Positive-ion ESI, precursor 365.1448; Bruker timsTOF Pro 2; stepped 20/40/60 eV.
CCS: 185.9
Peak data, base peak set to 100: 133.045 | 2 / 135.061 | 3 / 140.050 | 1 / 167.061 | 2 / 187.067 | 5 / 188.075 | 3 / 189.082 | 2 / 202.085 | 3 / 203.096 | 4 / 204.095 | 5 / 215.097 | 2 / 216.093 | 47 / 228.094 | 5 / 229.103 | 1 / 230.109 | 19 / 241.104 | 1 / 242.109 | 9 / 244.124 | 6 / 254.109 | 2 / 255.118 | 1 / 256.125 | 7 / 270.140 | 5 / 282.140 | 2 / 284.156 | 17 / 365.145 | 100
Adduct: [M+H]+
Neutral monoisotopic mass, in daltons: 364.1369
Can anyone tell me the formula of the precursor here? C17H22FN4O2S+
What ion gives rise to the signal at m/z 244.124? C14H15FN3+
Proposed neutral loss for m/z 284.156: H3NO2S
State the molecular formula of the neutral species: C17H21FN4O2S
Connectivity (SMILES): Cc1cnc(N2CCC(CS(N)(=O)=O)CC2)nc1-c1ccccc1F
Compound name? {1-[4-(2-fluorophenyl)-5-methylpyrimidin-2-yl]piperidin-4-yl}methanesulfonamide
